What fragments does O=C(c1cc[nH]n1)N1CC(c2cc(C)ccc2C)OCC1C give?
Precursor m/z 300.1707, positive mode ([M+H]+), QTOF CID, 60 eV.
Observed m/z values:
144.081 <7>
133.090 <7>
131.080 <13>
129.070 <6>
119.086 <8>
116.062 <8>
115.054 <7>
105.070 <5>
95.024 <100>
94.040 <4>
91.054 <13>
CCS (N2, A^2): 173.0
